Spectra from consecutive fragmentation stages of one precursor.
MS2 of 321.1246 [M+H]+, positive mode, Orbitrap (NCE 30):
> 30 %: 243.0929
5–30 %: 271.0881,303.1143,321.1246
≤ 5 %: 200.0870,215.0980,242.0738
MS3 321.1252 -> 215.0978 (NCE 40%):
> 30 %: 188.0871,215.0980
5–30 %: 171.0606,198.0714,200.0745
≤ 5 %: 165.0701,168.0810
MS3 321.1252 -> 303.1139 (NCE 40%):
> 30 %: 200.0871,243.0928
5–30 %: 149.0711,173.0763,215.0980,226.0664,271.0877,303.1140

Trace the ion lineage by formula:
C16H18FN2O4+ -(C3H6O4)-> C13H12FN2+
C16H18FN2O4+ -(H2O)-> C16H16FN2O3+
Q: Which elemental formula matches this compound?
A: C16H17FN2O4
Q: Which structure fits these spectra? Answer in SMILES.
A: COC(=O)C1C(c2cccc(F)c2)c2c([nH][nH]c2=O)CC1(C)O
